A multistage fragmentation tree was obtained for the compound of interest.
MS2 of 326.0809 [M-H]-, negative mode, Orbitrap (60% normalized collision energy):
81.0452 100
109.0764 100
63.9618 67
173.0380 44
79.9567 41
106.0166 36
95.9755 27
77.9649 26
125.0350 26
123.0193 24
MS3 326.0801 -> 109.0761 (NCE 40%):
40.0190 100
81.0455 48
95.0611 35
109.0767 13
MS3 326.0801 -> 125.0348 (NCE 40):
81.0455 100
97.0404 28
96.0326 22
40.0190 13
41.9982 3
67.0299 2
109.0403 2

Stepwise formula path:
C13H16N3O5S- -(C7H7NO5S)-> C6H9N2-
Formula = C13H17N3O5S
Name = (3,5-DIMETHYL-4-ISOXAZOLYL)METHYL 2-ETHYL-5-METHYL-2H-1,2,6-THIADIAZINE-4-CARBOXYLATE 1,1-DIOXIDE
Smiles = CCN1C=C(C(=O)OCc2c(C)noc2C)C(C)=NS1(=O)=O
